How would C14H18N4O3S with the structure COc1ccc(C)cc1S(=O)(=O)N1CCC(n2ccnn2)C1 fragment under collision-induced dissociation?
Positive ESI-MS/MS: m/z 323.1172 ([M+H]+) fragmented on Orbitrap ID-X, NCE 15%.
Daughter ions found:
68.0494 6, 81.0445 4, 91.0542 3, 93.0697 13, 109.0759 3, 110.0837 23, 121.0647 3, 125.0708 7, 126.0786 3, 137.0595 9, 169.0318 4, 185.0267 33, 203.0372 38, 254.0844 10, 295.1112 3, 323.1172 100
